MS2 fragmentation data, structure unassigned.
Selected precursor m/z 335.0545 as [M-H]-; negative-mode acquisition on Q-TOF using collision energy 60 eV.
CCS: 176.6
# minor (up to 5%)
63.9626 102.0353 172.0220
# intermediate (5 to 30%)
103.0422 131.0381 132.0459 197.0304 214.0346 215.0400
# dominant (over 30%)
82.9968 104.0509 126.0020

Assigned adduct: [M-H]-. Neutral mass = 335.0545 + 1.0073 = 336.0618 Da.
Taking C15H16N2O3S2 from the 115 candidates at 10 ppm (+4.6 ppm error, RDBE 9).
The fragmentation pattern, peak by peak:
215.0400 C12H9NOS-, loss of C3H6NO2S
214.0346 C12H8NOS-, loss of C3H7NO2S
132.0459 C8H6NO-, loss of C7H9NO2S2
131.0381 C8H5NO-, loss of C7H10NO2S2
126.0020 C5H4NOS-, loss of C10H11NO2S
104.0509 C7H6N-, loss of C8H9NO3S2
82.9968 C4H3S-, loss of C11H12N2O3S
The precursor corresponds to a C15H16N2O3S2 species with structure Cc1c(NC(=O)c2ccsc2)cccc1S(=O)(=O)NC1CC1.
